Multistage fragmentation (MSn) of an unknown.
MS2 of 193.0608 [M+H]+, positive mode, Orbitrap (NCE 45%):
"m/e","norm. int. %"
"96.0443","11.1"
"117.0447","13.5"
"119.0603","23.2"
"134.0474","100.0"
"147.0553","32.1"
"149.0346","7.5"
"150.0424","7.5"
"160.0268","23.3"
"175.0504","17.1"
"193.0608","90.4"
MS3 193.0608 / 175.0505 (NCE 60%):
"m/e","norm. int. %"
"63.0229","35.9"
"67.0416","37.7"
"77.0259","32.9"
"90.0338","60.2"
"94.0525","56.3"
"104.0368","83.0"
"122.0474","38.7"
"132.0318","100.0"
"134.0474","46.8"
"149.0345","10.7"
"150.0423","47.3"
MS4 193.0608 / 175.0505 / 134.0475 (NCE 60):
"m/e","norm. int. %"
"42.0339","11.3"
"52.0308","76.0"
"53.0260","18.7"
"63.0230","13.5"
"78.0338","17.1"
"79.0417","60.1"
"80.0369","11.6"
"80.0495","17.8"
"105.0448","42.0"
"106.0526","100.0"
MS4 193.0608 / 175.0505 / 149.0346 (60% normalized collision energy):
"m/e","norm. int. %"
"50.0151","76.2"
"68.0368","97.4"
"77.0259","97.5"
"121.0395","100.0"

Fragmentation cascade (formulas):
C9H9N2O3+, minus H2O gives C9H7N2O2+, minus C2HO gives C7H6N2O+
C9H9N2O3+, minus H2O gives C9H7N2O2+, minus C2H2 gives C7H5N2O2+
Proposed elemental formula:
C9H8N2O3
Structure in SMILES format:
COc1ccn2ccnc2c1C(=O)O
Which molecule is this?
7-METHOXYIMIDAZO[1,2-A]PYRIDINE-8-CARBOXYLIC ACID
